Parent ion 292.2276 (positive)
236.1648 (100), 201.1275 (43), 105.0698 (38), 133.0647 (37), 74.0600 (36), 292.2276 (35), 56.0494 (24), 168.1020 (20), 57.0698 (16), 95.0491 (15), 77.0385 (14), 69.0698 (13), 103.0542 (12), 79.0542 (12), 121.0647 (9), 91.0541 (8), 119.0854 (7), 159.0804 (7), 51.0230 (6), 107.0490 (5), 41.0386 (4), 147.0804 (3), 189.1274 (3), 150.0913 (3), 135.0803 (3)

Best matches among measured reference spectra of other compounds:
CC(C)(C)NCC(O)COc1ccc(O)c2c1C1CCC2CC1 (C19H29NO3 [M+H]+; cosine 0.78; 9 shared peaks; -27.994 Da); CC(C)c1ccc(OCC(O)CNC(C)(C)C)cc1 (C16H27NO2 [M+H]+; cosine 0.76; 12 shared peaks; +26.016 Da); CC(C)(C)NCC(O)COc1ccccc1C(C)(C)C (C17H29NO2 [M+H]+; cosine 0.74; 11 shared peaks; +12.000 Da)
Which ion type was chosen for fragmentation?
[M+H]+
Formulas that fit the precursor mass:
C11H29N7S (-0.7 ppm), C18H29NO2 (+1.7 ppm), C15H30FNO3 (-2.2 ppm), C13H30ClN5 (+4.6 ppm)
Molecular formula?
C18H29NO2
Characteristic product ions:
77.0385 = phenyl, 57.0698 = butyl cation
Substance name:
penbutolol
Best-matching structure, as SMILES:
CC(C)(C)NCC(O)COc1ccccc1C1CCCC1
Instrument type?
Orbitrap ID-X, MSn scans merged into one pseudo-MS2
Which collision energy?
NCE 20/30/40/60 merged
